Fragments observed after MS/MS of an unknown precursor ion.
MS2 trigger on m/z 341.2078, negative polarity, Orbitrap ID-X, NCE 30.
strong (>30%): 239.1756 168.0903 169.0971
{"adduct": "[M-H]-", "fragments": "239.1756 C13H23N2O2-; 169.0971 C8H13N2O2-; 168.0903 C8H12N2O2-", "formula": "C17H30N2O5", "rdbe": "4", "groups": "ester; amide; epoxide", "smiles": "C(=O)(NC(CC(C)C)C(=O)NCCC(C)C)C1OC1C(=O)OCC", "name": "Aloxistatin"}
